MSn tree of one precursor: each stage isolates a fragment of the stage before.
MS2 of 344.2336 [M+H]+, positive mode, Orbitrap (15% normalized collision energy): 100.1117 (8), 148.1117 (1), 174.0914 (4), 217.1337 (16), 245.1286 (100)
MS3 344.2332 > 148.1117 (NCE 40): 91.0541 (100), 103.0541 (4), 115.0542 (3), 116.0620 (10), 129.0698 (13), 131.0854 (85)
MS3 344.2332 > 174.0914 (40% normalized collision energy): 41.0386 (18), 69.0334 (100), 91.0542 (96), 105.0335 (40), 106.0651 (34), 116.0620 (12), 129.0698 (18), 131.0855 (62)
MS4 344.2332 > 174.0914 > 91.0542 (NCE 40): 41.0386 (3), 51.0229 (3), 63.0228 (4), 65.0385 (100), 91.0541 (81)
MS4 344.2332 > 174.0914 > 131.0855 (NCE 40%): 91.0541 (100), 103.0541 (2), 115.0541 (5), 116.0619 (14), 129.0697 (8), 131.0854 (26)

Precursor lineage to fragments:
C20H30N3O2+ -(C10H16N2O2)-> C10H14N+
C20H30N3O2+ -(C9H18N2O)-> C11H12NO+ -(C4H5NO)-> C7H7+
C20H30N3O2+ -(C9H18N2O)-> C11H12NO+ -(CHNO)-> C10H11+
Anyone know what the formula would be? C20H29N3O2. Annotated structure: C(=O)(C(C)NC(=O)N1CCCC1c1ccccc1)N1CCCCC1C.
